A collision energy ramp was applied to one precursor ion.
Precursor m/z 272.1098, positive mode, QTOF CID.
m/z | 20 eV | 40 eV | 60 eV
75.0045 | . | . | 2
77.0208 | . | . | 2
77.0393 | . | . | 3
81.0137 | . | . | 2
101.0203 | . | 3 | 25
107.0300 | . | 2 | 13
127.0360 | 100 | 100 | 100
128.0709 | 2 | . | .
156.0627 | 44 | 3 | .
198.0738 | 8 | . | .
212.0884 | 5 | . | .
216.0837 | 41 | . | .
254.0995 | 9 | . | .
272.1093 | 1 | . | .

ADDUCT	[M+H]+
FORMULA	C13H15F2NO3
SMILES	CCC(=O)N(CCC(=O)O)Cc1ccc(F)c(F)c1
NAME	3-{N-[(3,4-difluorophenyl)methyl]propanamido}propanoic acid
